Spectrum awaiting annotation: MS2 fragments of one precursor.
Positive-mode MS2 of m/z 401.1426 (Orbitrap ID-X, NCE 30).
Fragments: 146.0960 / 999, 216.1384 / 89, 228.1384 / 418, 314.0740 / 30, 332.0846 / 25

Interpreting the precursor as [M+H]+ gives M = 401.1426 - 1.0073, i.e. 400.1353 Da.
Within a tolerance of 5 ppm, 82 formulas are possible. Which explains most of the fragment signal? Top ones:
C22H22ClFN2O2 -0.2 ppm, 100%
C15H24N6O3S2 +0.5 ppm, 100%
C23H20N4OS -1.1 ppm, 100%
Fragment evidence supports C22H22ClFN2O2 and C15H24N6O3S2 equally; accepted formula C22H22ClFN2O2 at -0.2 ppm with RDBE 12.
Fragment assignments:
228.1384 C15H18NO+, loss of C7H5ClFNO
216.1384 C14H18NO+, loss of C8H5ClFNO
146.0960 C10H12N+, loss of C12H11ClFNO2
Which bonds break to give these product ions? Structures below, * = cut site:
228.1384 *Cc1ccc2c(c1)CCCN2C(=O)C1CCC1
216.1384 *c1ccc2c(c1)CCCN2C(=O)C1CCC1
146.0960 *Cc1ccc2c(c1)CCCN2*
The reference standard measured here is 2-CHLORO-N-[(1-CYCLOBUTANECARBONYL-1,2,3,4-TETRAHYDROQUINOLIN-6-YL)METHYL]-5-FLUOROBENZAMIDE, C22H22ClFN2O2, c1(CNC(=O)c2cc(F)ccc2Cl)ccc2c(c1)CCCN2C(=O)C1CCC1.
